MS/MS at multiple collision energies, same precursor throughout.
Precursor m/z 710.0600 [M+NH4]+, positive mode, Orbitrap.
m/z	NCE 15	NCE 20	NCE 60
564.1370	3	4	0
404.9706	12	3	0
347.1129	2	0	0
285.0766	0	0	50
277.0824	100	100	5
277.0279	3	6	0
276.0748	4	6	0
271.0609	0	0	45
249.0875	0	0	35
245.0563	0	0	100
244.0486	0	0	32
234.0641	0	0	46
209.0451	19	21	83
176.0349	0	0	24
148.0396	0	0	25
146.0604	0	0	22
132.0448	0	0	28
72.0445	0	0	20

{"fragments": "249.0875 C12H13N2O4+, 245.0563 C12H9N2O4+, 72.0445 C3H6NO+", "formula": "C28H24N2O11S4", "class": "Diphenylethers", "smiles": "COc1ccc(C(=O)OC2C=COC=C3C2N2C(=O)C4(OC)SSSSC2(C(=O)N4C)C3O)cc1Oc1cc(C=O)ccc1O"}
